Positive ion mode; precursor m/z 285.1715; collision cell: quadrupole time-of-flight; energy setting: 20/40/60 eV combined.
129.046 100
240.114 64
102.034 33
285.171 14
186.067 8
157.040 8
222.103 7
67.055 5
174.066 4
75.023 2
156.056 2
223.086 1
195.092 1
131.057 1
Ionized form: [M+H]+. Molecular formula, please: C16H20N4O. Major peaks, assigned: 240.114 C14H14N3O+, 222.103 C14H12N3+, 186.067 C10H8N3O+, 174.066 C9H8N3O+, 157.040 C9H5N2O+, 129.046 C8H5N2+, 67.055 C5H7+. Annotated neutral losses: C2H7N (dimethylamine or ethylamine) to 240.114. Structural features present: amide; tertiary amine; benzene ring. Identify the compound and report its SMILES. CN(C)C(CNC(=O)c1cnc2ccccc2n1)C1CC1. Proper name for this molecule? N-[2-cyclopropyl-2-(dimethylamino)ethyl]quinoxaline-2-carboxamide.
